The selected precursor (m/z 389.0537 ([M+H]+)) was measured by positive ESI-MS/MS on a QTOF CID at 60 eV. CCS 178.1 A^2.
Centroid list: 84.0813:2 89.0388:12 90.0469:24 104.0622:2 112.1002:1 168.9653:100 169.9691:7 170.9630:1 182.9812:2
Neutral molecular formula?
C15H21BrN2O3S
Deduced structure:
CC1CN(C(=O)CS(=O)(=O)Cc2cccc(Br)c2)CC(C)N1
